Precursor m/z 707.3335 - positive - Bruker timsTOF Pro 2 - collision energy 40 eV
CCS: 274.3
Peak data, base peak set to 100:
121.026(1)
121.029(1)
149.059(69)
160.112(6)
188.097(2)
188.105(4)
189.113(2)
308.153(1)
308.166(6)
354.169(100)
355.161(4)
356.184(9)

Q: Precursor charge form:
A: [2M+H]+
Q: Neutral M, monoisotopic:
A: 353.1627
Q: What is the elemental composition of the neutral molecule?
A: C21H23NO4
Q: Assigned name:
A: 1-(4-ethoxybenzoyl)-4-phenylpiperidine-4-carboxylic acid
Q: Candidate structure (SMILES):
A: CCOc1ccc(C(=O)N2CCC(C(=O)O)(c3ccccc3)CC2)cc1
